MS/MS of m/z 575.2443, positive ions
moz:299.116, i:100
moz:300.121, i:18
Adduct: [2M+Na]+
Formula: C15H17FN2O2
Precursor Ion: C30H34F2N4NaO4+
Fragments: 299.116 C15H17FN2NaO2+
Rdbe: 8
Instrument: Bruker timsTOF Pro 2
Collision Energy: 40 eV
Ccs: 239.8
